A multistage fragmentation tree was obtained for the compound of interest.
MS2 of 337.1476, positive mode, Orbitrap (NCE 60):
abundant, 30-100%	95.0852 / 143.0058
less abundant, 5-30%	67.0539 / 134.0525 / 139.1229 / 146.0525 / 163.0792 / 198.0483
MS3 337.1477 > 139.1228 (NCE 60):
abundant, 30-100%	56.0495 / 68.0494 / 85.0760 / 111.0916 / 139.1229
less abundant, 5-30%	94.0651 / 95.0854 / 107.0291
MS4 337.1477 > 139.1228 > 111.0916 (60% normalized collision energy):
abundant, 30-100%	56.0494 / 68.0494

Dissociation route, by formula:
C18H23ClFN2O+ -(C10H8ClFO)-> C8H15N2+ -(C2H4)-> C6H11N2+
Adduct:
[M+H]+
Neutral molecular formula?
C18H22ClFN2O
Suggested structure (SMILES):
CC1(C#N)CCC(NC2CCOC2c2ccc(Cl)c(F)c2)CC1
